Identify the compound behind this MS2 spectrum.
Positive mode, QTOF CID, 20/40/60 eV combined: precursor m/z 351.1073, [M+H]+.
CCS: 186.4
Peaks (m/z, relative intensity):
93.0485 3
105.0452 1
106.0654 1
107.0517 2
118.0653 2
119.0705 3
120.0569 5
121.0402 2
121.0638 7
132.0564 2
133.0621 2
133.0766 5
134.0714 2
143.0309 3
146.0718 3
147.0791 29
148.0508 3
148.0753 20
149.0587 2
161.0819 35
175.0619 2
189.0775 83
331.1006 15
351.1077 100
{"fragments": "331.1006 C16H13F2N4O2+, 189.0775 C9H9N4O+, 161.0819 C8H9N4+", "formula": "C16H13F3N4O2", "groups": "amide, benzene ring, pyridine, pyrazole, trifluoromethyl", "smiles": "Cc1n[nH]c2ncc(NC(=O)COc3ccc(C(F)(F)F)cc3)cc12"}
